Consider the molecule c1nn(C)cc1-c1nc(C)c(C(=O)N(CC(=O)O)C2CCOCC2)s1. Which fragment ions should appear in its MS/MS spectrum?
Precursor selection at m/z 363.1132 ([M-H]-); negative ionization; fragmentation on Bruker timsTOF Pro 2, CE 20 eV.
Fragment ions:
strong (above 30% of base peak): 319.123 [C15H19N4O2S-] | medium (5-30%): 363.112 [C16H19N4O4S-],234.058,178.045 [C8H8N3S-],192.061 | weak (below 5%): 218.039 [C10H8N3OS-],140.071 [C7H10NO2-],212.076
